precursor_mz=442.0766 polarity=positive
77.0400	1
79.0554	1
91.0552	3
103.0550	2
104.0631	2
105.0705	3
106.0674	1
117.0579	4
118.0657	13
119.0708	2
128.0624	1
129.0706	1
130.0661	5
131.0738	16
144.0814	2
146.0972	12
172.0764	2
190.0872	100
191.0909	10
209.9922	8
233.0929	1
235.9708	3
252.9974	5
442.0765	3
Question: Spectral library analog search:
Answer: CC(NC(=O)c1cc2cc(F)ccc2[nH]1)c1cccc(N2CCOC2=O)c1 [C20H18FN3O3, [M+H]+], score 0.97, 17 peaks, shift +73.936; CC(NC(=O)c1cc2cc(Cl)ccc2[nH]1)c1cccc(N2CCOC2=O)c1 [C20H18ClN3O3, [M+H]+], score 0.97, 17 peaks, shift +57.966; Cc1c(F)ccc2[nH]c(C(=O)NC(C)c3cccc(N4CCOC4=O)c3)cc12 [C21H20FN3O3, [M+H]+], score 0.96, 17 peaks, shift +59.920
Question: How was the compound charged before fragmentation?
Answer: [M+H]+
Question: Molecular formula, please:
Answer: C21H20BrN3O3
Question: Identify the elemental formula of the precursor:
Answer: C21H21BrN3O3+
Question: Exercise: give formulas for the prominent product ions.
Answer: 252.9974 C10H10BrN2O+; 209.9922 C9H9BrN+; 190.0872 C11H12NO2+; 146.0972 C10H12N+; 131.0738 C9H9N+; 130.0661 C9H8N+; 118.0657 C8H8N+; 117.0579 C8H7N+
Question: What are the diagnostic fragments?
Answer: 91.0552 = benzyl/tropylium
Question: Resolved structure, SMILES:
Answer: Cc1c(Br)ccc2[nH]c(C(=O)NC(C)c3cccc(N4CCOC4=O)c3)cc12
Question: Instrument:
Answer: Bruker timsTOF Pro 2
Question: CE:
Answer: stepped 20/40/60 eV
Question: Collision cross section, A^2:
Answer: 198.6
